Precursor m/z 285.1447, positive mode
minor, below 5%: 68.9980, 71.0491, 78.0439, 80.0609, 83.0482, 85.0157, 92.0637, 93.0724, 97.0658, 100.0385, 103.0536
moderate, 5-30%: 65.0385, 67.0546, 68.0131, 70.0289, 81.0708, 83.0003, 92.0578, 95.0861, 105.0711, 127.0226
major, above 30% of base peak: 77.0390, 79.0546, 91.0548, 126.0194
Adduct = [M+H]+
Neutral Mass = 284.1372
Candidate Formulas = C13H20N2O5 (+0.7 ppm), C14H24N2S2 (-2.3 ppm), C12H23F2O3P (+7.5 ppm); 23 CHNOPSFCl formulas within 10 ppm
Formula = C13H20N2O5
Fragments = 126.0194 C5H4NO3+, 91.0548 C7H7+, 83.0003 C3HNO2+, 81.0708 C6H9+, 79.0546 C6H7+, 77.0390 C6H5+, 67.0546 C5H7+, 65.0385 C5H5+
Groups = amide, alcohol, methoxy
Smiles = COc1cc(C(=O)NC(CCO)C2CCOCC2)on1
Name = N-[3-hydroxy-1-(oxan-4-yl)propyl]-3-methoxy-1,2-oxazole-5-carboxamide
Instrument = Bruker timsTOF Pro 2
Collision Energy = 60 eV
Ccs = 165.2
